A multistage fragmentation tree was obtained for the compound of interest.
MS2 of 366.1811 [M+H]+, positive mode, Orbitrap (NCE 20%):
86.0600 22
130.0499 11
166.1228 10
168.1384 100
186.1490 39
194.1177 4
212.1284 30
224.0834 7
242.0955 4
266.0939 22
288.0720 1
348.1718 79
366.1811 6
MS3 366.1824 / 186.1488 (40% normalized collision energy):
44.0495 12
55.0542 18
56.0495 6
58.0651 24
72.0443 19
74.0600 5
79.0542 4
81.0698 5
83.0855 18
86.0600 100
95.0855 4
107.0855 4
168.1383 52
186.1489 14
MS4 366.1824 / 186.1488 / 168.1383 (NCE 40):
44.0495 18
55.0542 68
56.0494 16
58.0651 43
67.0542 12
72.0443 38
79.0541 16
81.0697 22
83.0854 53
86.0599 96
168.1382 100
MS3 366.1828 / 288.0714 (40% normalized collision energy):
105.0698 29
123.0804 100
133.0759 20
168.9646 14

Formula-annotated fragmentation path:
C18H25FN3O4+, minus C8H5FN2O2 gives C10H20NO2+, minus H2O gives C10H18NO+
1. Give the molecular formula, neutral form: C18H24FN3O4
2. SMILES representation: c1(NC(=O)N2CCOCC2C2CCCCC2O)ccc(F)c(C(N)=O)c1
